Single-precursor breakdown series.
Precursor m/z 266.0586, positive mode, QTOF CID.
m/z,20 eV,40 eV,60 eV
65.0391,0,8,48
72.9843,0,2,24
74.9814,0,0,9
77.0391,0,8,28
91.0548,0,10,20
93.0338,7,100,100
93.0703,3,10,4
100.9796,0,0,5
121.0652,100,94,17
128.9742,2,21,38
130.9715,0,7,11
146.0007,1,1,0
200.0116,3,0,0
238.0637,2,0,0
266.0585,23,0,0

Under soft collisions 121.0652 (C8H9O+) leads; under hard collisions 93.0338 (C6H5O+) leads.
Adduct	[M+H-CH3OH]+
Fragments	128.9742 C5H2ClO2+; 121.0652 C8H9O+; 93.0338 C6H5O+; 91.0548 C7H7+; 77.0391 C6H5+; 72.9843 C3H2Cl+; 65.0391 C5H5+
Formula	C14H16ClNO4
Smiles	COC(=O)C1C2CCC(C2)C1NC(=O)c1ccc(Cl)o1
